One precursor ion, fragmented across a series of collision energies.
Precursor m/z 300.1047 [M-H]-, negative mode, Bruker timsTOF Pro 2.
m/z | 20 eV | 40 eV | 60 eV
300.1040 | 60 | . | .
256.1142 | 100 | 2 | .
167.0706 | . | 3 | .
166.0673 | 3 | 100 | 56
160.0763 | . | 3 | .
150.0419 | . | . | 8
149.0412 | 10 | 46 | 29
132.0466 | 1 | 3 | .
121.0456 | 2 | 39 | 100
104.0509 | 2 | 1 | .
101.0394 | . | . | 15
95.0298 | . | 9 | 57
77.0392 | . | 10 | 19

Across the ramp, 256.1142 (C16H15FNO-) is the base peak at the low end and 121.0456 (C8H6F-) at the high end.
Q: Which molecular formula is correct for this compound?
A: C17H16FNO3
Q: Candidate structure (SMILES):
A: c1(CNC(=O)CCc2ccc(F)cc2)ccc(C(=O)O)cc1
